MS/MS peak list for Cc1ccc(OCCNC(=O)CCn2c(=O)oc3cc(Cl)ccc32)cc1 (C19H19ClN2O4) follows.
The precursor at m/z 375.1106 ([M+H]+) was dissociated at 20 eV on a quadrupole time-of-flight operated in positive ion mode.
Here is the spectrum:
Large: 98.0600	224.0112	267.0535. Medium: 152.1065	182.0005	188.1070	375.1107. Small: 135.0807	357.1001.
Collision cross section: 192.7
